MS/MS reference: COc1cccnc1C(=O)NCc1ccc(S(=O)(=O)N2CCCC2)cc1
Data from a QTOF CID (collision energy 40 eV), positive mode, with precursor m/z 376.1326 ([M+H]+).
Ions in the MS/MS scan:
|mass|RA|
|---|---|
|78.035|300|
|108.045|305|
|118.066|30|
|136.040|174|
|160.113|1000|
Collision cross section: 196.9
